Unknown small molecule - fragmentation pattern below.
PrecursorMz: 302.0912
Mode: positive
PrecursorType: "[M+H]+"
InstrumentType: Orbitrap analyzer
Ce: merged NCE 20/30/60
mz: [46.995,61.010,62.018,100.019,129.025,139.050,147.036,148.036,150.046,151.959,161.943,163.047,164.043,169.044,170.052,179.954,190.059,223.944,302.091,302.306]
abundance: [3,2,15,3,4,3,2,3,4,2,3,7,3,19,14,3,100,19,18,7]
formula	C13H11F4N3O
smiles	C(F)(F)(F)c1ccnc(NCCOc2ccc(F)cc2)n1
